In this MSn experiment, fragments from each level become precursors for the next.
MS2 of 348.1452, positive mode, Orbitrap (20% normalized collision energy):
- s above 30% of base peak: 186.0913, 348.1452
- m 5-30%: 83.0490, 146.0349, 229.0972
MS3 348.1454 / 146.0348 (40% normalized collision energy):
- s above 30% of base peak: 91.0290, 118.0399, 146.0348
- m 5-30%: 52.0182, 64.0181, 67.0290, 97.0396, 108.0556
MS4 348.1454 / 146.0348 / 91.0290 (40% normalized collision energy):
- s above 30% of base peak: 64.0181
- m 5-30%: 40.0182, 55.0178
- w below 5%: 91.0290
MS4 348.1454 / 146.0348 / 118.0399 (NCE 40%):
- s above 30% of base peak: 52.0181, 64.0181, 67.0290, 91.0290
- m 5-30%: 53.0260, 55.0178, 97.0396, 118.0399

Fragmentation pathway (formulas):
C19H18N5O2+, minus C12H14N2O gives C7H4N3O+, minus C2HNO gives C5H3N2+
C19H18N5O2+, minus C12H14N2O gives C7H4N3O+, minus CO gives C6H4N3+
adduct	[M+H]+
formula	C19H17N5O2
smiles	Cc1oc(-c2ccccc2)nc1CCNC(=O)c1cnn2ccncc12
